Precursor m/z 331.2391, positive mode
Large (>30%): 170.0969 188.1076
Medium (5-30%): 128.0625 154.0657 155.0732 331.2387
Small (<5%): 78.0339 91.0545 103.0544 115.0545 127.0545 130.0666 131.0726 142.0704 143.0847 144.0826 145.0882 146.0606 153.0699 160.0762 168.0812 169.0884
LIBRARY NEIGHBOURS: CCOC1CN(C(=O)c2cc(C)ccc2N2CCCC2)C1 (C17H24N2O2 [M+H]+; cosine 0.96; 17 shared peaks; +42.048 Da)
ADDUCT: [M+H]+
FORMULA: C20H30N2O2
PRECURSOR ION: C20H31N2O2+
GROUPS: amide; methoxy; aniline nitrogen; benzene ring; piperidine; pyrrolidine
SMILES: COC1CCN(C(=O)c2cc(C)ccc2N2CCCC2)CC1(C)C
INSTRUMENT: Bruker timsTOF Pro 2
COLLISION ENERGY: 20/40/60 eV combined
CCS: 182.5
